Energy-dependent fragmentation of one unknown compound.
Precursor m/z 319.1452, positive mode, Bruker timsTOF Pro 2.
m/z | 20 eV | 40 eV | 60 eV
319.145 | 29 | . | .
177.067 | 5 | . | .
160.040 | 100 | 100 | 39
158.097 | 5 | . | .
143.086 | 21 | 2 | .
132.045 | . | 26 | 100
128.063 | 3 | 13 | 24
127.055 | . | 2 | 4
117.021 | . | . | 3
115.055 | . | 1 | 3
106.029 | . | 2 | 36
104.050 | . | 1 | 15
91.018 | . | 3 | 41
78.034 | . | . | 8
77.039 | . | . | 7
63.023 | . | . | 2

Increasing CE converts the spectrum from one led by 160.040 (C9H6NO2+) to one led by 132.045 (C8H6NO+).
adduct: [M+H]+
fragments: 160.040 C9H6NO2+; 143.086 C11H11+; 132.045 C8H6NO+; 128.063 C10H8+; 104.050 C7H6N+; 91.018 C6H3O+
formula: C20H18N2O2
name: 2'-(2-methyl-1,3-benzoxazole-4-carbonyl)-2',3'-dihydro-1'H-spiro[cyclopropane-1,4'-isoquinoline]
smiles: Cc1nc2c(C(=O)N3Cc4ccccc4C4(CC4)C3)cccc2o1
